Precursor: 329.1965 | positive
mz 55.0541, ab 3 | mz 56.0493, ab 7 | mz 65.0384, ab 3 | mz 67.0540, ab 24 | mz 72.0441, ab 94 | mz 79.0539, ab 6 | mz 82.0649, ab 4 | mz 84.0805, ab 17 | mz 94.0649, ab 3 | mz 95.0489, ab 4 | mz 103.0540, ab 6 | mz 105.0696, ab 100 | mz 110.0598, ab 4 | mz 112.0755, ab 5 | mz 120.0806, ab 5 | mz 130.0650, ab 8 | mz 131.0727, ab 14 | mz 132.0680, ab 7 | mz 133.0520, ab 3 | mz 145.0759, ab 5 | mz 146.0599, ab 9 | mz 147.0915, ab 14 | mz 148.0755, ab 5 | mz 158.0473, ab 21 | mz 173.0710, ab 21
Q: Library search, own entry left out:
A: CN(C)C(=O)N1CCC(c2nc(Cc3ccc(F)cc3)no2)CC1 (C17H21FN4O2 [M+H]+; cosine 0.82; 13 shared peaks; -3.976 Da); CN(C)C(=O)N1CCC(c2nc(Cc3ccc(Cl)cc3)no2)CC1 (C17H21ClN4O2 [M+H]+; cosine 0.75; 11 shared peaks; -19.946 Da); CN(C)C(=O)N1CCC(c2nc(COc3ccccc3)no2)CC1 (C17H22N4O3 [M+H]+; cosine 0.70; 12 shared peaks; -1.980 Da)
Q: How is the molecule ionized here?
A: [M+H]+
Q: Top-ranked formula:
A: C18H24N4O2
Q: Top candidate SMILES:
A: Cc1ccccc1Cc1noc(C2CCN(C(=O)N(C)C)CC2)n1
Q: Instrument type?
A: Orbitrap ID-X
Q: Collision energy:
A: NCE 60%
